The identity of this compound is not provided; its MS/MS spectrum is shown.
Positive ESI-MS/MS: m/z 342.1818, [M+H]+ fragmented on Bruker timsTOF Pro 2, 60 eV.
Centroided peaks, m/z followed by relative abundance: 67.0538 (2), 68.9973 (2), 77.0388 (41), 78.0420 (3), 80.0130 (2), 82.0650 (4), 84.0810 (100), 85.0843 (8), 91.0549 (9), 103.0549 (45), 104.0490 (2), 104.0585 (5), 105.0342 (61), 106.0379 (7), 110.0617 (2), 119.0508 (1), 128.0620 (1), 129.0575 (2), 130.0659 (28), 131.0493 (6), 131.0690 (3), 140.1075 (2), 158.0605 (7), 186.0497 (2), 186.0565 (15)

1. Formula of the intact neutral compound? C19H23N3O3
2. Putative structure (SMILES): CCC(=O)NC1CCCN(C(=O)Cc2cc(-c3ccccc3)on2)C1
